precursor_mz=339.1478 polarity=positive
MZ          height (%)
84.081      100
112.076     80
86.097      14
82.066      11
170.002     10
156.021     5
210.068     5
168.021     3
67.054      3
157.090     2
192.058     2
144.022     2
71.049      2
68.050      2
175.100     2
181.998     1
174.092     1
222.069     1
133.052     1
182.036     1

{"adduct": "[M+H]+", "candidate_formulas": "C18H18F4N2 (-0.3 ppm), C10H23ClN8OS (+0.3 ppm), C17H23ClN2O3 (+2.4 ppm), C12H23FN4O4S (-5.6 ppm), C10H20ClFN8O2 (+6.9 ppm); 54 CHNOPSFCl formulas within 10 ppm", "formula": "C17H23ClN2O3", "fragments": "112.076 C6H10NO+; 86.097 C5H12N+; 84.081 C5H10N+", "smiles": "CN(C(=O)Nc1cc(Cl)ccc1OCC1CCOC1)C1CCC1", "name": "1-{5-chloro-2-[(oxolan-3-yl)methoxy]phenyl}-3-cyclobutyl-3-methylurea", "instrument": "Bruker timsTOF Pro 2", "collision_energy": "40 eV", "ccs": "177.6"}
